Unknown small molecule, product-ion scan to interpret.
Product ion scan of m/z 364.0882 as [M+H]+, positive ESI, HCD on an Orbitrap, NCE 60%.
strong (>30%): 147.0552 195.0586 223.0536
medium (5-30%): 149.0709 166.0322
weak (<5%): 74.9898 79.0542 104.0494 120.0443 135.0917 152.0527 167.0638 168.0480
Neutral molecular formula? C17H18ClN3O2S. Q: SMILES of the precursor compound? Cc1c(Cl)cccc1NC(=O)CSc1nc(=O)[nH]c2c1CCCC2.
